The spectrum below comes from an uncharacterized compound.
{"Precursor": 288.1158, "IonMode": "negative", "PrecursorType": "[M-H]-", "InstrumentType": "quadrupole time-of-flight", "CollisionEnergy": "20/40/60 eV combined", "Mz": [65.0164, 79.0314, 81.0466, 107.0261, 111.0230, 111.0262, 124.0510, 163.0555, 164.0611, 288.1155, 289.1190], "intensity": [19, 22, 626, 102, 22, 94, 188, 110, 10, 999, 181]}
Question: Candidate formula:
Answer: C15H16FN3O2
Question: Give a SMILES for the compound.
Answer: O=C(Cc1ccn[nH]1)NC1CCCOc2cc(F)ccc21
